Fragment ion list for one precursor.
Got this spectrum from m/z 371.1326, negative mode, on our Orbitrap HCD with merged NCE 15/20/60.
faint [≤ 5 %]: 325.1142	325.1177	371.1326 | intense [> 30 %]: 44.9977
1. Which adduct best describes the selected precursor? [M+HCOO]-
2. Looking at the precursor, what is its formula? C16H18F3N4O3-
3. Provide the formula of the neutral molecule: C15H17F3N4O
4. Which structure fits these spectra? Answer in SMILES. n1nn(C(C)c2ccc(C(F)(F)F)cc2)cc1CNC(=O)CC
